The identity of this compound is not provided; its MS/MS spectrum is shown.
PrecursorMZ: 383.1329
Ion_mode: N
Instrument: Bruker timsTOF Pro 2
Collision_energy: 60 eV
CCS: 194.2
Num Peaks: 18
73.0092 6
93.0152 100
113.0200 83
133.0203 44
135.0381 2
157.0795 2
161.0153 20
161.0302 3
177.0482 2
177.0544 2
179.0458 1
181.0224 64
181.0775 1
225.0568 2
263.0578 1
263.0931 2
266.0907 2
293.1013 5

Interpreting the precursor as [M-H]- gives M = 383.1329 + 1.0073, i.e. 384.1402 Da.
Mass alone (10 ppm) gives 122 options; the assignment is C20H18F2N4O2, error +1.0 ppm, RDBE 13.
How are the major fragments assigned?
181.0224 C8H3F2N2O-, loss of C12H14N2O
161.0153 C8H2FN2O-, loss of C12H15FN2O
133.0203 C7H2FN2-, loss of C13H15FN2O2
113.0200 C6H3F2-, loss of C14H14N4O2
Putative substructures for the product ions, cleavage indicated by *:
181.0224 *c1noc(-c2ccc(F)cc2F)n1
113.0200 *c1ccc(F)cc1F
Answer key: N-(2-{[5-(2,4-difluorophenyl)-1,2,4-oxadiazol-3-yl]methyl}-1,2,3,4-tetrahydroisoquinolin-5-yl)acetamide (C20H18F2N4O2); SMILES CC(=O)Nc1cccc2c1CCN(Cc1noc(-c3ccc(F)cc3F)n1)C2
